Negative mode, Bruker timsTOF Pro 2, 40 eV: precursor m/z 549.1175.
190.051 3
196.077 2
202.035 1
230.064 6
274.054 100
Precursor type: [2M-H]-
How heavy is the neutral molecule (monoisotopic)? 275.0616
Molecular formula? C14H13NO3S
Identify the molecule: 3-[4-(thiophene-3-amido)phenyl]propanoic acid
Give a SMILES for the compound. O=C(O)CCc1ccc(NC(=O)c2ccsc2)cc1
